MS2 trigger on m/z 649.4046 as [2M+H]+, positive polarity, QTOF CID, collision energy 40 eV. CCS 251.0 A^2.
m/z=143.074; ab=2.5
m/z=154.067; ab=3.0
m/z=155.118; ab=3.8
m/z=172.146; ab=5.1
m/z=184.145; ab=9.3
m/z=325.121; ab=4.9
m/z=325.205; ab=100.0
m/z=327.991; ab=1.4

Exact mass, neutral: 324.1984. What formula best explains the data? C16H28N4OS. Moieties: tertiary amine; urea; pyrrolidine; thiazole. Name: 3-[(dimethylamino)methyl]-N-{[2-(2-methylpropyl)-1,3-thiazol-5-yl]methyl}pyrrolidine-1-carboxamide. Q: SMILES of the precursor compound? CC(C)Cc1ncc(CNC(=O)N2CCC(CN(C)C)C2)s1.
